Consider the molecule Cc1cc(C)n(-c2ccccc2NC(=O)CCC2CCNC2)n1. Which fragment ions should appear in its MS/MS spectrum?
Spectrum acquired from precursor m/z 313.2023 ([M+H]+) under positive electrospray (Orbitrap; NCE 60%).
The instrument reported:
82.0650:100 <C5H8N+>
131.0602:10
132.0680:13
133.0759:19
146.0837:10
147.0915:8
171.0916:13 <C11H11N2+>
188.1181:15 <C11H14N3+>
